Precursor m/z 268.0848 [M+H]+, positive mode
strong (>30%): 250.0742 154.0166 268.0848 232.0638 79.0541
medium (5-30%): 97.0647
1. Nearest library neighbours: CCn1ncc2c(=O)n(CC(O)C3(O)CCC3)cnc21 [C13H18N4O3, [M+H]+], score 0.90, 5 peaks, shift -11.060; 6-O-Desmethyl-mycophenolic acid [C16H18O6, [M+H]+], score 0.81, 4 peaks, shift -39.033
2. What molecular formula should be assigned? C12H14ClN3O2
3. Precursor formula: C12H15ClN3O2+
4. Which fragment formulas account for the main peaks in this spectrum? 250.0742 C12H13ClN3O+, 232.0638 C12H11ClN3+, 154.0166 C6H5ClN3+, 97.0647 C6H9O+, 79.0541 C6H7+
5. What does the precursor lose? H2O (water) to 250.0742, H4O2 (two waters) to 232.0638
6. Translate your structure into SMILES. OCC1CC(n2ccc3c(Cl)ncnc32)CC1O
7. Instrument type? Orbitrap ID-X
8. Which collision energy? NCE 20%
